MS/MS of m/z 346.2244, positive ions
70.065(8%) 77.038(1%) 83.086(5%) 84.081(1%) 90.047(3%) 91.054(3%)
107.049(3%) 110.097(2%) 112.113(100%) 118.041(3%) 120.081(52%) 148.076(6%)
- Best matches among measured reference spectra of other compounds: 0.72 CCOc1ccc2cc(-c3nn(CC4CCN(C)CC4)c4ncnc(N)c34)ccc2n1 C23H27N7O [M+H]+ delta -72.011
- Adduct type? [M+H]+
- Molecular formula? C18H27N5O2
- Which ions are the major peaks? 120.081 C8H10N+, 112.113 C7H14N+, 70.065 C4H8N+
- Candidate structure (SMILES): CC1(C)CCN(CC(=O)N2CCN(c3ncccc3C(N)=O)CC2)C1
- Instrument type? Bruker timsTOF Pro 2
- Which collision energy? 60 eV
- Collision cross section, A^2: 180.4
